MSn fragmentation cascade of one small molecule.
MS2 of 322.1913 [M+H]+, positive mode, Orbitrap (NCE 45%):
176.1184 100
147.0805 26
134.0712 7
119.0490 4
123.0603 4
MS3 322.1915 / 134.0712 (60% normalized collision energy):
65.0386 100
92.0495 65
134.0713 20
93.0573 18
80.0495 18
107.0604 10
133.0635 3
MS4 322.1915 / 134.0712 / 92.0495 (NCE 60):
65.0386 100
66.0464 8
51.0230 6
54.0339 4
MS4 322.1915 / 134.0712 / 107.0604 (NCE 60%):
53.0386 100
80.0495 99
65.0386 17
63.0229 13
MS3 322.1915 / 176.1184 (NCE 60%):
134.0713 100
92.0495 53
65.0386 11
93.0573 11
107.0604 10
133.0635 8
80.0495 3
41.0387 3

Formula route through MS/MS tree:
C20H24N3O+, minus C13H16O gives C7H8N3+, minus CH2N2 gives C6H6N+
C20H24N3O+, minus C13H16O gives C7H8N3+, minus CHN gives C6H7N2+
C20H24N3O+, minus C10H10O gives C10H14N3+
FORMULA	C20H23N3O
SMILES	C=CCc1cccc(CNc2nc3ccccc3n2CCC)c1O
